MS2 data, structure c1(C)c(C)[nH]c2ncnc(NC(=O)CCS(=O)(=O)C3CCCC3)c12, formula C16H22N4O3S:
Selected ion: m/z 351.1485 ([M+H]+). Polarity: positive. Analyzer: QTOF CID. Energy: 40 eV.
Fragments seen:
strong (>30%): 217.1093 163.0986 146.0720
medium (5-30%): 199.0989 175.0986 164.0880
weak (<5%): 202.0983 162.0910 120.9961 102.9855
